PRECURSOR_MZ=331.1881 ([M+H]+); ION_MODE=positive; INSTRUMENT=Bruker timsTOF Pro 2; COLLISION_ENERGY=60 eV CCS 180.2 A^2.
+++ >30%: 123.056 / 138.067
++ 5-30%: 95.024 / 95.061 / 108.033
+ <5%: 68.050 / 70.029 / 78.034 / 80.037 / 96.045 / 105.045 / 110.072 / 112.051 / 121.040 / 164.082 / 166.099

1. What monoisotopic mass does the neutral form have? 330.1804
2. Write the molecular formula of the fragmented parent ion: C16H23N6O2+
3. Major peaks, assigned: 164.082 C8H10N3O+, 138.067 C6H8N3O+, 123.056 C6H7N2O+, 96.045 C5H6NO+, 95.061 C5H7N2+, 95.024 C4H3N2O+
4. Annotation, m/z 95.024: C4H3N2O+
5. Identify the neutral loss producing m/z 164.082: C8H13N3O
6. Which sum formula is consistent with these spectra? C16H22N6O2
7. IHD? 9
8. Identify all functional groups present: amide, aniline nitrogen, piperazine, pyrazole, pyrimidine
9. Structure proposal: CCOc1ccnc(N2CCN(C(=O)c3cn[nH]c3CC)CC2)n1
10. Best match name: 4-ethoxy-2-[4-(5-ethyl-1H-pyrazole-4-carbonyl)piperazin-1-yl]pyrimidine
